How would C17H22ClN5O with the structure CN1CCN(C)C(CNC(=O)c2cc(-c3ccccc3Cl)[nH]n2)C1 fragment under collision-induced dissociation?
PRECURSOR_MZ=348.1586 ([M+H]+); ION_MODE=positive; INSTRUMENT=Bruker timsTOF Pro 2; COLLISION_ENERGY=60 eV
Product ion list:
#m/z height assignment
205.0172 100 C10H6ClN2O+
179.0382 2 C9H8ClN2+
177.0212 2 C9H6ClN2+
150.0115 41
149.0164 15
123.0002 3
113.1078 3 C6H13N2+
112.1003 4 C6H12N2+
98.0847 5 C5H10N2+
97.0775 3 C5H9N2+
96.0818 7 C6H10N+
84.0820 16 C5H10N+
82.0662 9 C5H8N+
70.0668 6 C4H8N+
Ion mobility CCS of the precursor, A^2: 187.4
